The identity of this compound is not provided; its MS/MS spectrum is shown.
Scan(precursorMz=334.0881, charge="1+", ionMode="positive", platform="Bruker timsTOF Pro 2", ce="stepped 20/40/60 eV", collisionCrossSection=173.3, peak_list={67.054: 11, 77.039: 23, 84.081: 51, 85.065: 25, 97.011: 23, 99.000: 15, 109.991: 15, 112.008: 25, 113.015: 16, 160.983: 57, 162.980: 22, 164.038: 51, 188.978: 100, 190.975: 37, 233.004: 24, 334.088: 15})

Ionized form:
[M+H]+
How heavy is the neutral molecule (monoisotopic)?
333.0802
Formula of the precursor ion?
C14H21ClNO4S+
Dominant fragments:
188.978 C7H6ClO2S+, 164.038 C5H10NO3S+, 160.983 C6H6ClOS+
m/z 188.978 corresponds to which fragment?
C7H6ClO2S+
What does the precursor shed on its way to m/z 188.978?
C7H15NO2
Informative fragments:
77.039 = phenyl
Chemical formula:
C14H20ClNO4S
What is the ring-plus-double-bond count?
5
Substructures:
sulfonamide; benzene ring; aryl chloride
Inferred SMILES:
CCOc1cc(C)c(Cl)cc1S(=O)(=O)NCC1CCCO1
